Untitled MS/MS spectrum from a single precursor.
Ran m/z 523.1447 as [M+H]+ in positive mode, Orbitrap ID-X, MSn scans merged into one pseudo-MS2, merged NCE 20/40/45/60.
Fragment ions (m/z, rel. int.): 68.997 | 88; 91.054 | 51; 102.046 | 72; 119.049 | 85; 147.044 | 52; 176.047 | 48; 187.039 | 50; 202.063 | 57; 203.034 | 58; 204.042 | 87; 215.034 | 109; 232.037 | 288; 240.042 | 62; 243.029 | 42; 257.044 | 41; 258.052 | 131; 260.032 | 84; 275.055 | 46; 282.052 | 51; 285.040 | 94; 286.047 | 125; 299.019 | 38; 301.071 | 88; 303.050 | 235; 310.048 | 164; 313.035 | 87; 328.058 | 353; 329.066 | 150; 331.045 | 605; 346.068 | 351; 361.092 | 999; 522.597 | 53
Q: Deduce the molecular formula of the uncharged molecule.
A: C24H26O13
Q: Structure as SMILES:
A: COc1cc(OC)c(-c2coc3cc(OC4OC(CO)C(O)C(O)C4O)c(OC)c(O)c3c2=O)cc1O
